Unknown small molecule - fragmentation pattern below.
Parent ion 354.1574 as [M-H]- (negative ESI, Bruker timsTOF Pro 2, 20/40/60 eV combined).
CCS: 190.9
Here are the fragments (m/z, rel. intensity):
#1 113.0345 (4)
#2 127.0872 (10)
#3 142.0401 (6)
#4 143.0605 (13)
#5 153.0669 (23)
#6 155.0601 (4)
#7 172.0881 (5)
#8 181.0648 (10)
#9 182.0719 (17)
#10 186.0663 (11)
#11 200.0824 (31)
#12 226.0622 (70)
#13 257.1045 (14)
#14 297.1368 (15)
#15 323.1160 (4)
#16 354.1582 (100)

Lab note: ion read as [M-H]-, so M = 354.1574 + 1.0073 = 355.1647 Da.
Tolerance 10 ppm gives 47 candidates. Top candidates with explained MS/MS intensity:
C18H21N5O3 +0.7 ppm, 100%
C10H25N7O5S +2.5 ppm, 98%
C13H22ClN9O +3.1 ppm, 89%
C16H20F3N5O +7.6 ppm, 100%
Equal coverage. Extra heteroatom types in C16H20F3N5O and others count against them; C18H21N5O3 stands (+0.7 ppm, RDBE 11).
Fragments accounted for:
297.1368 C16H17N4O2-, loss of C2H3NO
257.1045 C13H13N4O2-, loss of C5H7NO
226.0622 C12H8N3O2-, loss of C6H12N2O
200.0824 C11H10N3O-, loss of C7H10N2O2
186.0663 C10H8N3O-, loss of C8H12N2O2
182.0719 C11H8N3-, loss of C7H12N2O3
153.0669 C7H9N2O2-, loss of C11H11N3O
143.0605 C9H7N2-, loss of C9H13N3O3
127.0872 C6H11N2O-, loss of C12H9N3O2
Bond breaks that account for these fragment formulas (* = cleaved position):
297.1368 *C1CCCN1C(=O)CNC(=O)c1cc(-n2cccc2)ccn1
257.1045 *CN(*)C(=O)CNC(=O)c1cc(-n2cccc2)ccn1
226.0622 *C(=O)CNC(=O)c1cc(-n2cccc2)ccn1
200.0824 *CNC(=O)c1cc(-n2cccc2)ccn1
Identified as N(C)C(=O)C1CCCN1C(=O)CNC(=O)c1cc(-n2cccc2)ccn1 (molecular formula C18H21N5O3).
Stereo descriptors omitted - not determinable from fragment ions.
